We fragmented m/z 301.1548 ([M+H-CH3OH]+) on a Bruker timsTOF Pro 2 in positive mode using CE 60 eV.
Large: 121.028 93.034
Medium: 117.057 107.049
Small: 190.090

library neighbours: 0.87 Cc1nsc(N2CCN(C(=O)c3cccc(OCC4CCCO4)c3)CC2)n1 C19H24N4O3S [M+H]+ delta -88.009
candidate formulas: C18H24N2O4 (+0.4 ppm), C10H26ClFN6O3 (-0.5 ppm), C17H29ClO4 (-5.1 ppm), C18H27ClF2O (+5.7 ppm); 36 CHNOPSFCl formulas within 10 ppm
formula: C18H24N2O4
fragments: 121.028 C7H5O2+, 117.057 C8H7N+, 107.049 C7H7O+, 93.034 C6H5O+
groups: amide; phenol; methoxy; benzene ring; piperazine
name: 2-cyclopropyl-1-[4-(4-hydroxybenzoyl)piperazin-1-yl]-2-methoxypropan-1-one
smiles: COC(C)(C(=O)N1CCN(C(=O)c2ccc(O)cc2)CC1)C1CC1
